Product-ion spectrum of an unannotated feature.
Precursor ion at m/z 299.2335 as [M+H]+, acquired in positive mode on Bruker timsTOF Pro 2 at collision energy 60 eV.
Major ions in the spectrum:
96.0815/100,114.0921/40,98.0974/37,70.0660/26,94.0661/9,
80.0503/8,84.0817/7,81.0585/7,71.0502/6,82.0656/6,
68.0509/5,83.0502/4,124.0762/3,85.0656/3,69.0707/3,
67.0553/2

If [M+H]+ is correct, the neutral compound is 299.2335 - 1.0073 = 298.2262 Da.
Formula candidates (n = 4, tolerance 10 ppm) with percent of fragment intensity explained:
C16H30N2O3 +1.9 ppm, 100%
C14H27FN6 -6.4 ppm, 80%
C9H27FN8O2 +7.1 ppm, 9%
C16H30F4 -7.2 ppm, 0%
Fragment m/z 114.0921 (C6H12NO+) is derivable from C16H30N2O3 only; C14H27FN6 lacks the atoms for it.
We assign C16H30N2O3, which fits the MS/MS peaks best (+1.9 ppm; RDBE = 3).
Assign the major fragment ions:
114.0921 C6H12NO+, loss of C10H19NO2
98.0974 C6H12N+, loss of C10H19NO3
96.0815 C6H10N+, loss of C10H21NO3
94.0661 C6H8N+, loss of C10H23NO3
84.0817 C5H10N+, loss of C11H21NO3; tetrahydropyridinium (piperidine type)
81.0585 C5H7N+, loss of C11H24NO3
80.0503 C5H6N+, loss of C11H25NO3
71.0502 C4H7O+, loss of C12H24N2O2
70.0660 C4H8N+, loss of C12H23NO3
Name: 2-[4-(2-methylpropoxy)piperidin-1-yl]-N-(oxan-4-yl)acetamide; Formula: C16H30N2O3; SMILES: CC(C)COC1CCN(CC(=O)NC2CCOCC2)CC1
